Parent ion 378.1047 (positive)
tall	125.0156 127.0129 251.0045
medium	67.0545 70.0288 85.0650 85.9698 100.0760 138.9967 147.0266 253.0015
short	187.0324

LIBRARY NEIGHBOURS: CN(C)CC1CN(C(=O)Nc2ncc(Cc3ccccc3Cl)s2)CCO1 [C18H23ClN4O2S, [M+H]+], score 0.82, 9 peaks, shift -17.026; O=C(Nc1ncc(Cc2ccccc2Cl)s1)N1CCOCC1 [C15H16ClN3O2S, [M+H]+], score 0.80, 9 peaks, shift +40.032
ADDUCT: [M+H]+
FORMULA: C18H20ClN3O2S
DIAGNOSTIC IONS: 125.0156 = chlorobenzyl; 100.0760 = methylene-morpholinium
GROUPS: urea, benzene ring, morpholine, thiazole, aryl chloride
SMILES: O=C(Nc1ncc(Cc2ccccc2Cl)s1)N1CCOC2(CCC2)C1
NAME: N-{5-[(2-chlorophenyl)methyl]-1,3-thiazol-2-yl}-5-oxa-8-azaspiro[3.5]nonane-8-carboxamide
INSTRUMENT: Bruker timsTOF Pro 2
COLLISION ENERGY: 60 eV
CCS: 192.7
